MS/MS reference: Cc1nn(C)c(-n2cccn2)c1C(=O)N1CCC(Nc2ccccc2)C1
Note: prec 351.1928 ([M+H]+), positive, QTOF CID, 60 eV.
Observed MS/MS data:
intense (>30%) at m/z 162.0678; 189.0780.
moderate (5-30%) at m/z 93.0454; 105.0456; 108.0564; 117.0458; 118.0516; 132.0577; 134.0725; 148.0523; 161.0834; 174.0543.
faint (<5%) at m/z 81.0451; 119.0486; 120.0325; 120.0562; 133.0406; 144.0568; 145.0408.
